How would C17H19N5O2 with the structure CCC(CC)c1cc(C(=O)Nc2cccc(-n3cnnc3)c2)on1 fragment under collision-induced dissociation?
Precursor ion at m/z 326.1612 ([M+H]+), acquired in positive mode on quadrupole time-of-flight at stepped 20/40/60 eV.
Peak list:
**Large** 326.162 [C17H20N5O2+] 161.083 [C8H9N4+] 187.062 [C9H7N4O+]
**Medium** 256.084 [C12H10N5O2+] 160.075 282.099 [C14H12N5O2+] 171.067 [C9H7N4+]
Collision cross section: 195.1
